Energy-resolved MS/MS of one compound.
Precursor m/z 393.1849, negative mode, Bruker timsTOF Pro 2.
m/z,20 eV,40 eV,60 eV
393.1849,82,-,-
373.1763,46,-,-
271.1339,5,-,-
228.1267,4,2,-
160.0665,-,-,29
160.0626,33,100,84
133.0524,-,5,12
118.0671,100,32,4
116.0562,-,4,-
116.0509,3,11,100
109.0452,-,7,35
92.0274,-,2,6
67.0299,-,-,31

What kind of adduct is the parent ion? [M-H]-
What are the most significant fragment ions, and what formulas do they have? 373.1763 C21H21N6O-, 160.0626 C7H6N5-, 116.0509 C8H6N-, 109.0452 C7H6F-, 67.0299 C3H3N2-
Assigned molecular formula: C21H23FN6O
Output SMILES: O=C(NCCc1ccccc1F)C1CCN(c2cncc(-n3cccn3)n2)CC1
